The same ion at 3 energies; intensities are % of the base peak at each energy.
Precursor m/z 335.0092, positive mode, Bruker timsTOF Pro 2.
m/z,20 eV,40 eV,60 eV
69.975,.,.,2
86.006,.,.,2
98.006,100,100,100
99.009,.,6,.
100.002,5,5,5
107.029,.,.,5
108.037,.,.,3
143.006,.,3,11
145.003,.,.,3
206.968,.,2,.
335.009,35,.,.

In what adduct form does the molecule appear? [M+H]+
Assign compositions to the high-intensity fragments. 143.006 C7H5ClF+; 98.006 C4H4NS+
So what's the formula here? C12H12ClFN2O2S2
Structure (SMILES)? Cc1cc(S(=O)(=O)N(C)Cc2nccs2)c(Cl)cc1F
